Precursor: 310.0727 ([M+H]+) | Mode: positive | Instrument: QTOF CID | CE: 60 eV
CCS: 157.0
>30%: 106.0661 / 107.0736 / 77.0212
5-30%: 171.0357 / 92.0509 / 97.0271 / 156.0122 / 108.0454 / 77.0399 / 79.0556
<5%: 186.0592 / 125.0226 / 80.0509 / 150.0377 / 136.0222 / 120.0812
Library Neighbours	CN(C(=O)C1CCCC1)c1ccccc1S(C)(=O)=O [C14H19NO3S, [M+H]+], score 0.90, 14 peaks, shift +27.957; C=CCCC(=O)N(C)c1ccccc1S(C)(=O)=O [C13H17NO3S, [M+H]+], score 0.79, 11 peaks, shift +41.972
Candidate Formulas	C8H18Cl2FN3O4 (-1.3 ppm), C12H14F3NO3S (+2.5 ppm), C12H17F2NO2S2 (-4.7 ppm), C11H17Cl2F4N (-6.5 ppm); 59 CHNOPSFCl formulas within 10 ppm
Formula	C12H14F3NO3S
Groups	amide; sulfone; benzene ring; trifluoromethyl
Smiles	CN(C(=O)CCC(F)(F)F)c1ccccc1S(C)(=O)=O
